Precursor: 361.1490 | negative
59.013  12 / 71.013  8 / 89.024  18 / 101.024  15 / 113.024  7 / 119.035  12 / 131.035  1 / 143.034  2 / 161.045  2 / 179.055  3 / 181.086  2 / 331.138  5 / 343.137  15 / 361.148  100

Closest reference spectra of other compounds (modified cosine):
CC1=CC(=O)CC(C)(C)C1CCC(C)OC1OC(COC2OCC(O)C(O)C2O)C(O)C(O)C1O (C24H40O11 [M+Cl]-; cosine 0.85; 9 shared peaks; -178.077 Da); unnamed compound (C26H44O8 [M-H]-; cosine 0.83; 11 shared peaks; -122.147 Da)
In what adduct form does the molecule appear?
[M-H]-
Formulas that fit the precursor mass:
C10H27N4O8P (-1.0 ppm), C10H22ClF3N8O (+1.5 ppm), C16H26O9 (-3.9 ppm); 39 CHNOPSFCl formulas within 5 ppm
Formula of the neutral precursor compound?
C16H26O9
Which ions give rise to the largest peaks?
343.137 C16H23O8-, 331.138 C15H23O8-, 119.035 C4H7O4-, 113.024 C5H5O3-, 101.024 C4H5O3-, 89.024 C3H5O3-, 71.013 C3H3O2-, 59.013 C2H3O2-
What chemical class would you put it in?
Prenol lipids / Terpene glycosides
What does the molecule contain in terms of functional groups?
carboxylic acid, alcohol, glycoside
Assigned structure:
C1CC(C)=C(COC2OC(CO)C(O)C(O)C2O)C1C(CO)C(=O)O
Instrument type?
Orbitrap ID-X
Which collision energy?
NCE 20
